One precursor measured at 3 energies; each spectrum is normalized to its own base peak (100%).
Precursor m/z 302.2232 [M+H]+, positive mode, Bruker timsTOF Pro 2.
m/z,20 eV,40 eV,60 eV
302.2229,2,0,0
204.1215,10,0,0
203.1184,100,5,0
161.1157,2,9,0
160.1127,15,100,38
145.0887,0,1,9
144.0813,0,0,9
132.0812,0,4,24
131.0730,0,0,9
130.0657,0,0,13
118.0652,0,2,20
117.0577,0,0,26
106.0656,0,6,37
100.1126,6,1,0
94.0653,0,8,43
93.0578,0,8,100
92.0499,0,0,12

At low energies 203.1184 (C12H15N2O+) dominates the spectrum; 93.0578 (C6H7N+) does so at high energies.
Identify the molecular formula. C18H27N3O. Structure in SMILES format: c1cccc(C(NC(=O)N(C)CC2CCC2)C2CCCC2)n1. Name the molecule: 3-(cyclobutylmethyl)-1-[cyclopentyl(pyridin-2-yl)methyl]-3-methylurea.
